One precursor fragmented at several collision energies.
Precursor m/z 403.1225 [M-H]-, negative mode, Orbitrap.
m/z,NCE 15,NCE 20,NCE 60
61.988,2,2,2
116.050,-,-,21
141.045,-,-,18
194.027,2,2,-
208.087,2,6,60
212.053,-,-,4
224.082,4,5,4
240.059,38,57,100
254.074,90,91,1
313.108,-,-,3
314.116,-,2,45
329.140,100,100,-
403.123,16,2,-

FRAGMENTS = 254.074 C14H12N3S-; 240.059 C13H10N3S-; 208.087 C13H10N3-; 116.050 C8H6N-
FORMULA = C22H20N4O2S
SMILES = COc1ccc(NC(=O)CSc2cc(C)nc3c(-c4ccccc4)cnn23)cc1
